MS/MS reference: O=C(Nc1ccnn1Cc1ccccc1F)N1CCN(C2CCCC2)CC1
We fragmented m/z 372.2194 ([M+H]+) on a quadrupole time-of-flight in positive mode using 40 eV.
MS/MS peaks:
87.0928 31 C4H11N2+
109.0457 66 C7H6F+
113.0717 5 C5H9N2O+
155.1548 100 C9H19N2+
181.1346 3 C10H17N2O+
218.0736 7 C11H9FN3O+
